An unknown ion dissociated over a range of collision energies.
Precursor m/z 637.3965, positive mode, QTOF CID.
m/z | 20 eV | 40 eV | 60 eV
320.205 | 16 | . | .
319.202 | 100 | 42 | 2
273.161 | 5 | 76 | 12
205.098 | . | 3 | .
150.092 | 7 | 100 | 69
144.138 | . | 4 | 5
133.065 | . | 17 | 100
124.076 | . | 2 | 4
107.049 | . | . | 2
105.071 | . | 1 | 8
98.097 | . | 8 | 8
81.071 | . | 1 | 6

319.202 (C18H27N2O3+) dominates at low energy and 133.065 (C9H9O+) at high energy.
1. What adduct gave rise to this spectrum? [2M+H]+
2. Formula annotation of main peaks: 319.202 C18H27N2O3+, 273.161 C16H21N2O2+, 150.092 C9H12NO+, 133.065 C9H9O+
3. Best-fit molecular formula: C18H26N2O3
4. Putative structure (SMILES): CCOC1CC(CCNC(=O)NC2COc3ccccc3C2)C1
